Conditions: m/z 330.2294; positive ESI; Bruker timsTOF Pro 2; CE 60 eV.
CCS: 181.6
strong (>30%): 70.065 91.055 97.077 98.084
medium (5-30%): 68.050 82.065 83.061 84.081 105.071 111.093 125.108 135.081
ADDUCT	[M+H]+
FORMULA	C18H27N5O
PRECURSOR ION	C18H28N5O+
FRAGMENTS	105.071 C8H9+, 98.084 C5H10N2+, 97.077 C5H9N2+, 91.055 C7H7+, 70.065 C4H8N+
GROUPS	tertiary amine, benzene ring, piperazine
NAME	1-[(4,5-dimethyl-4H-1,2,4-triazol-3-yl)methyl]-4-[2-(3-methylphenoxy)ethyl]piperazine
SMILES	Cc1cccc(OCCN2CCN(Cc3nnc(C)n3C)CC2)c1
